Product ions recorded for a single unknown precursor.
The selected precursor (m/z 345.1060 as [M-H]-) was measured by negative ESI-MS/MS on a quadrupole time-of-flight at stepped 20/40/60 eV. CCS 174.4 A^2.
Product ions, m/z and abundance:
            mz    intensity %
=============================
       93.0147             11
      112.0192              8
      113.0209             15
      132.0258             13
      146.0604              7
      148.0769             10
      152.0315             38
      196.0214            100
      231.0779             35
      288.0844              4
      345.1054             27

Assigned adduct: [M-H]-. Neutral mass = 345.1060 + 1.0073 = 346.1133 Da.
87 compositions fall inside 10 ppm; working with C18H16F2N2O3 (+1.1 ppm; RDBE 11).
Fragment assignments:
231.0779 C12H11N2O3-, loss of C6H4F2
196.0214 C9H4F2NO2-, loss of C9H11NO
152.0315 C8H4F2N-, loss of C10H11NO3
148.0769 C9H10NO-, loss of C9H5F2NO2
146.0604 C9H8NO-, loss of C9H7F2NO2
132.0258 C8H3FN-, loss of C10H12FNO3
113.0209 C6H3F2-, loss of C12H12N2O3
112.0192 C8H2N-, loss of C10H13F2NO3
93.0147 C6H2F-, loss of C12H13FN2O3
Conclusion: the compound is CN(C(=O)CNC(=O)c1cc(F)cc(F)c1)c1ccc2c(c1)CCO2, formula C18H16F2N2O3.
